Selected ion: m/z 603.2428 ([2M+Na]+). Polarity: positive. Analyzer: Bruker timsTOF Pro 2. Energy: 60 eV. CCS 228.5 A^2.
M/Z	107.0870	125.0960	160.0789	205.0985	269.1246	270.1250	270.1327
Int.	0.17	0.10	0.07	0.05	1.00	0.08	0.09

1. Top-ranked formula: C15H18N2O4
2. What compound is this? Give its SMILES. O=C(O)c1cc(C(=O)N(CC2CCOC2)C2CC2)ccn1
